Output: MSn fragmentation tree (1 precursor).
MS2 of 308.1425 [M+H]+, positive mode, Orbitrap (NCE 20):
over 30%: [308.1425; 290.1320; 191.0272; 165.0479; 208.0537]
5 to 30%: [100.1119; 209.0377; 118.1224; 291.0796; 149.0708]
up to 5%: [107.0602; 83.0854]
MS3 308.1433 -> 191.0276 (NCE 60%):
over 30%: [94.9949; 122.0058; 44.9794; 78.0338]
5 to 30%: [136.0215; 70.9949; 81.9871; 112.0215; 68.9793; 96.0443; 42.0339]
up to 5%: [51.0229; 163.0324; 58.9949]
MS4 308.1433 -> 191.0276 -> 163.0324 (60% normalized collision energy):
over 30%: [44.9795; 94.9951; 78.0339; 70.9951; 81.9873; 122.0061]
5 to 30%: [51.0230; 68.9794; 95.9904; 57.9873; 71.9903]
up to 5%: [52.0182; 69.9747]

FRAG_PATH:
C15H22N3O2S+ -(C6H15NO)-> C9H7N2OS+ -(CO)-> C8H7N2S+
1. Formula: C15H21N3O2S
2. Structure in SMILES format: Cc1nc(-c2c[nH]c(C(=O)NC(C)(C)C(C)(C)O)c2)cs1
